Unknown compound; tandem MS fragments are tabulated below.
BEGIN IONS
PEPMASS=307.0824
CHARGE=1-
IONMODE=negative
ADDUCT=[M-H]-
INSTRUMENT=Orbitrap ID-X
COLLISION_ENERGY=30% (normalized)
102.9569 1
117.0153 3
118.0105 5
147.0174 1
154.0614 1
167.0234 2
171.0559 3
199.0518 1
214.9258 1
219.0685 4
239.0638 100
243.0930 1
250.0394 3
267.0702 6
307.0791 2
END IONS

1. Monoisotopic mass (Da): 308.0896
2. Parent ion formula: C11H11F4N4O2-
3. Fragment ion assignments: 267.0702 C11H9F2N4O2-, 219.0685 C10H8FN4O-, 118.0105 C4H2F2NO-
4. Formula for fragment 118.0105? C4H2F2NO-
5. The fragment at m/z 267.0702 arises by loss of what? F2H2
6. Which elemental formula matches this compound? C11H12F4N4O2
7. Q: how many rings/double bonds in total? 6
8. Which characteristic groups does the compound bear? amide, alcohol, pyrazole
9. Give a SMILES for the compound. Cc1cc(C(=O)N2N=C(C(F)F)CC2(O)C(F)F)nn1C
